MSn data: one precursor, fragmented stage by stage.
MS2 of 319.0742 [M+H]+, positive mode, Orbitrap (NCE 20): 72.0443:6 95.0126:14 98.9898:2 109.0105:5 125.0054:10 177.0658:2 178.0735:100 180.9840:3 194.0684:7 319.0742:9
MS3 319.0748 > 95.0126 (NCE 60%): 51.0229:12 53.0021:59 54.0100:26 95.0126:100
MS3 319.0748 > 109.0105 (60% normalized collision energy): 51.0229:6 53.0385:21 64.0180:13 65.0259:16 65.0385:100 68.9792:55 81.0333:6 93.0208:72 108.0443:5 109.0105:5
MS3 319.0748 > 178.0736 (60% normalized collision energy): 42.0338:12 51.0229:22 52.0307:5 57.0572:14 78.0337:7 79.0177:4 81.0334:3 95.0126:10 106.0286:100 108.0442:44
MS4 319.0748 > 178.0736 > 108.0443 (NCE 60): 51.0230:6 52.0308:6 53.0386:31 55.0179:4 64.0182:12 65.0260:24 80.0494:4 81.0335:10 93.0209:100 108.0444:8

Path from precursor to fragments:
C15H15N2O4S+ -(C6H5O2S)-> C9H10N2O2+ -(C3H4NO)-> C6H6NO+
Neutral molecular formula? C15H14N2O4S
Assigned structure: CN(C)c1oc(-c2ccco2)nc1S(=O)(=O)c1ccccc1
